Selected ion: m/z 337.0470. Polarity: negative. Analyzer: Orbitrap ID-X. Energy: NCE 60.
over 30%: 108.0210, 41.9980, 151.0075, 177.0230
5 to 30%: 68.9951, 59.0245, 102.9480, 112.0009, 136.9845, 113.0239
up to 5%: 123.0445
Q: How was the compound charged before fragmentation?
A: [M-H]-
Q: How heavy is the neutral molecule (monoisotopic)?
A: 338.0548
Q: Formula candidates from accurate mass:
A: C13H7ClN10 (-0.3 ppm), C10H16ClN4O5P (-1.2 ppm), C12H13F3N2O4S (-1.6 ppm), C12H11ClN6O4 (+3.7 ppm), C11H16F5O2PS (+4.1 ppm); 60 CHNOPSFCl formulas within 5 ppm
Q: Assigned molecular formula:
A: C12H13F3N2O4S
Q: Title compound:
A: ethyl 4-hydroxy-2-oxo-6-(thiophen-2-yl)-4-(trifluoromethyl)hexahydropyrimidine-5-carboxylate
Q: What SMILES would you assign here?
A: CCOC(=O)C1C(c2cccs2)NC(=O)NC1(O)C(F)(F)F
